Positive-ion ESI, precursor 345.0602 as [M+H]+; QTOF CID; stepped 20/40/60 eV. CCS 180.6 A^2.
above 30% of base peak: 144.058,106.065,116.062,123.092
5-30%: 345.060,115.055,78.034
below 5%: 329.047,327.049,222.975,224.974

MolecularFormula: C17H17BrN2O
Write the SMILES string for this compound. CC(NC(=O)C1CC1c1ccc(Br)cc1)c1ccccn1
